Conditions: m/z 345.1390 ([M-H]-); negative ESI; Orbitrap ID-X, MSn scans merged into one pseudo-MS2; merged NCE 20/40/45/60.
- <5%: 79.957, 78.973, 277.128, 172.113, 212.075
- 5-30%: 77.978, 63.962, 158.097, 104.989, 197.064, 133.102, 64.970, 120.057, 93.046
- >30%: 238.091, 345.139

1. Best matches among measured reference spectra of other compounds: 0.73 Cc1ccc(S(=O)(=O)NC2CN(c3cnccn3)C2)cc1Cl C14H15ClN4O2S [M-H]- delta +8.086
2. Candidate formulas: C17H22N4O2S (-0.2 ppm), C11H21F3N4O5 (-0.4 ppm), C9H26N6O4S2 (+1.7 ppm), C14H20F2N4O4 (+2.9 ppm), C14H29ClFO4P (-3.8 ppm); 35 CHNOPSFCl formulas within 5 ppm
3. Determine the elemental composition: C17H22N4O2S
4. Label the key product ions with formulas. 238.091 C12H16NO2S-, 77.978 CH2O2S-, 63.962 O2S-
5. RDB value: 9
6. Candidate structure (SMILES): Cc1cc(C)c(C)c(S(=O)(=O)NC2CN(c3cnccn3)C2)c1C
